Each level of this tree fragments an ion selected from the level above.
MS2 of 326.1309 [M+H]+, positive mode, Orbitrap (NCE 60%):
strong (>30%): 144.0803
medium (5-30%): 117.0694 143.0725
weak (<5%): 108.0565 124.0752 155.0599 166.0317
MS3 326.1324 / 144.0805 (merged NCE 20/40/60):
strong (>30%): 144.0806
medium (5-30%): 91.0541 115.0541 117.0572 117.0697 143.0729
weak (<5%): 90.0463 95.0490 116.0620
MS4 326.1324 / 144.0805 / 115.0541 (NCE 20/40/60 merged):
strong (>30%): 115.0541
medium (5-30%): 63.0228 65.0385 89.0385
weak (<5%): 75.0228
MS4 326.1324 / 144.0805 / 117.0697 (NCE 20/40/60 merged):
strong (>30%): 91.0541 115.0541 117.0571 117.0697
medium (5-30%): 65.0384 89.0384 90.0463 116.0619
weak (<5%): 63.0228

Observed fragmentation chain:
C18H20N3OS+, minus C8H10N2OS gives C10H10N+, minus CH3N gives C9H7+
C18H20N3OS+, minus C8H10N2OS gives C10H10N+, minus CHN gives C9H9+
Question: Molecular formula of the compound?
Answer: C18H19N3OS
Question: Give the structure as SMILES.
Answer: COc1ccc(NC(=S)NCCc2c[nH]c3ccccc23)cc1
